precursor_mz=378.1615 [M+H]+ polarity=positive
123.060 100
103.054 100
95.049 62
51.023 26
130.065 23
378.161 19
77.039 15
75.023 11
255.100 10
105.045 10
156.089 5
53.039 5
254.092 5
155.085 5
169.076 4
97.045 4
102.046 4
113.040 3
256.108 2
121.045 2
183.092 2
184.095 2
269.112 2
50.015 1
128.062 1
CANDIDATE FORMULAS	C16H25ClF5NO (-0.7 ppm), C22H20FN3O2 (+0.7 ppm), C9H19F4N9O3 (-1.3 ppm), C14H24FN5O4S (+2.4 ppm), C12H26F3N5OS2 (+3.0 ppm); 49 CHNOPSFCl formulas within 5 ppm
FORMULA	C22H20FN3O2
FRAGMENTS	130.065 C9H8N+; 123.060 C8H8F+; 103.054 C8H7+
NAME	IM-12
SMILES	Cc1[nH]c2ccccc2c1C1=C(NCCc2ccc(F)cc2)C(=O)N(C)C1=O
INSTRUMENT	Orbitrap ID-X, MSn scans merged into one pseudo-MS2
COLLISION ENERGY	merged NCE 20/30/40/60
